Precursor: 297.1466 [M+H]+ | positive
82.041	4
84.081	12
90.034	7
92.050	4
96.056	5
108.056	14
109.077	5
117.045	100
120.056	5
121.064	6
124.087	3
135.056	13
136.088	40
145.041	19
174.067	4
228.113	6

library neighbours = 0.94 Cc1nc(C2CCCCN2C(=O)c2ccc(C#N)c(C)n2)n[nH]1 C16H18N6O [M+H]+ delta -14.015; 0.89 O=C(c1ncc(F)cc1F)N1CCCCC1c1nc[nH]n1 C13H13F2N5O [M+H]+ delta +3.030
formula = C15H16N6O
smiles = Cc1nc(C(=O)N2CCCCC2c2nc[nH]n2)ccc1C#N
instrument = Bruker timsTOF Pro 2
collision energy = 40 eV
ccs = 170.2
